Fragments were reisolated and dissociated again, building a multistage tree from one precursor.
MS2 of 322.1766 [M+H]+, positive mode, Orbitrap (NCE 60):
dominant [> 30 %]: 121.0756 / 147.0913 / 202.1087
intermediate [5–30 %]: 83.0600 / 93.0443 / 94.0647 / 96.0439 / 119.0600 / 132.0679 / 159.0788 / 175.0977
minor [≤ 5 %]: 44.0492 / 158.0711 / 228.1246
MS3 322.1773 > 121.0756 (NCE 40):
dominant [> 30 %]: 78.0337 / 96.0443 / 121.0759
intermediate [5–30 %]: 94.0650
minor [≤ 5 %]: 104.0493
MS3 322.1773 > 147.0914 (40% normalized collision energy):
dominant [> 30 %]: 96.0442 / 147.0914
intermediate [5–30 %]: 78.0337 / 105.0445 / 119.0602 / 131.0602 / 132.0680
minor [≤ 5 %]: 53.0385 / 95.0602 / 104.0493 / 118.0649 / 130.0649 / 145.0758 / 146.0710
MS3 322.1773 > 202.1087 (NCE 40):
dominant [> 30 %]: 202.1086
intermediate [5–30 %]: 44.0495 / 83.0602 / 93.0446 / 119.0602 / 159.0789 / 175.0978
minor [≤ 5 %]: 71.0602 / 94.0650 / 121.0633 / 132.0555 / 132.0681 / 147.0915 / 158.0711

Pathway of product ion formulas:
C17H20N7+ -(C10H11N5)-> C7H9N2+
C17H20N7+ -(C8H9N5)-> C9H11N2+
C17H20N7+ -(C7H8N2)-> C10H12N5+
What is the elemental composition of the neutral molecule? C17H19N7. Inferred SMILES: Cc1cnn(-c2cc(N3CCN(c4ccccn4)CC3)ncn2)c1. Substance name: 4-(4-methyl-1H-pyrazol-1-yl)-6-[4-(pyridin-2-yl)piperazin-1-yl]pyrimidine.
